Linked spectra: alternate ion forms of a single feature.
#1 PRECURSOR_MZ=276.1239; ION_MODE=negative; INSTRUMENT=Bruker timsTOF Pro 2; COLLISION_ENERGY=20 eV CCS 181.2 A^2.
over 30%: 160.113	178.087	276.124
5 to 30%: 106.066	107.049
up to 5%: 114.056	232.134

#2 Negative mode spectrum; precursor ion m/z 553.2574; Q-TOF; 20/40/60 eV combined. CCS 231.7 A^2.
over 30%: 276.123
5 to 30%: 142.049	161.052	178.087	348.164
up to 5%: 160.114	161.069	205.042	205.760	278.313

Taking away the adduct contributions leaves 277.1312 from 276.1239 as [M-H]-; 277.1323 from 553.2574 as [2M-H]-.
Question: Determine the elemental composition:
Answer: C15H19NO4
Question: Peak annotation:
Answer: from the [M-H]- precursor, 178.087 C10H12NO2-, 160.113 C11H14N-, 114.056 C5H8NO2-, 107.049 C7H7O-, 106.066 C7H8N-
Question: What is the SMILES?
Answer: Cc1ccc(OC(C)C(=O)N2CCC(C(=O)O)C2)cc1
Question: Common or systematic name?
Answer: 1-[2-(4-methylphenoxy)propanoyl]pyrrolidine-3-carboxylic acid
